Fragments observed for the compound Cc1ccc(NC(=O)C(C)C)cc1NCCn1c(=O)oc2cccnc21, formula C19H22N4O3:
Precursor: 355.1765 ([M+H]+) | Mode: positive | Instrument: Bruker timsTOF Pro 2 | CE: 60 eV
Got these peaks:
mz=106.066 int=35 ann=C7H8N+;
mz=107.074 int=43 ann=C7H9N+;
mz=121.077 int=79 ann=C7H9N2+;
mz=122.085 int=100 ann=C7H10N2+;
mz=132.077 int=29;
mz=133.077 int=54 ann=C8H9N2+;
mz=134.085 int=94 ann=C8H10N2+;
mz=149.108 int=63 ann=C9H13N2+
CCS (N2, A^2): 176.5
